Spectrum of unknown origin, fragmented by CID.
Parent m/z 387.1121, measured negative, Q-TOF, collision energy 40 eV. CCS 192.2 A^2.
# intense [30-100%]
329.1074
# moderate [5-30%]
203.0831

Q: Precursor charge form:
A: [M-H]-
Q: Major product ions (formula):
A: 329.1074 C18H18ClN2O2-, 203.0831 C11H11N2O2-
Q: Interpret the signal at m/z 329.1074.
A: C18H18ClN2O2-
Q: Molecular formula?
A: C20H21ClN2O4
Q: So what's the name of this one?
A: 2-(3-{4-[(3-chlorophenyl)methyl]piperazine-1-carbonyl}phenoxy)acetic acid
Q: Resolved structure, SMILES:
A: O=C(O)COc1cccc(C(=O)N2CCN(Cc3cccc(Cl)c3)CC2)c1
